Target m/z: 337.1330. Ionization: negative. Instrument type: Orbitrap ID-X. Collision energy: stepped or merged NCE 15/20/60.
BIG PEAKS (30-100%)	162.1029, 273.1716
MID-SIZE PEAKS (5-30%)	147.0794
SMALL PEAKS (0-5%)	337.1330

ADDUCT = [M-H]-
FORMULA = C15H22N4O3S
SMILES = Cc1cc2c(cc1NC(=O)NC1CCCC1)N(C)S(=O)(=O)N2C
